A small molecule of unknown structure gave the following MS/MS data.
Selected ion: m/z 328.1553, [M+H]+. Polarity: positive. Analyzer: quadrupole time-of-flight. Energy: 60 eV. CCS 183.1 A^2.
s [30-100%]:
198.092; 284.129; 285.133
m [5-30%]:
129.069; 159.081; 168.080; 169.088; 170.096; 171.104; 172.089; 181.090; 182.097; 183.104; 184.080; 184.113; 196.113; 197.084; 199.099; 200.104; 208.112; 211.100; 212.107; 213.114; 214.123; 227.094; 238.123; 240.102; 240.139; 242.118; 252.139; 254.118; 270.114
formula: C19H21NO4
smiles: COc1cc(C)c(-c2cncc(C3OCCC3C(=O)O)c2)c(C)c1
